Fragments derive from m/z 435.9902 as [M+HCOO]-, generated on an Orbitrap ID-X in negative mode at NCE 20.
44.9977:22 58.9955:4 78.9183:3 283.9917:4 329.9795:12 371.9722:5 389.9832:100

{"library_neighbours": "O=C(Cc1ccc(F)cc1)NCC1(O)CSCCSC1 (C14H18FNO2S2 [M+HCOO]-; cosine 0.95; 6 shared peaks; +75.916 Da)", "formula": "C14H18BrNO3S2", "fragments": "389.9832 C14H17BrNO3S2-; 371.9722 C14H15BrNO2S2-; 329.9795 C12H13BrNO3S-; 283.9917 C11H11BrNO3-; 78.9183 Br-; 58.9955 C2H3S-", "diagnostic_ions": "78.9183 = bromide", "smiles": "c1cc(OC)cc(C(=O)NCC2(O)CSCCSC2)c1Br"}
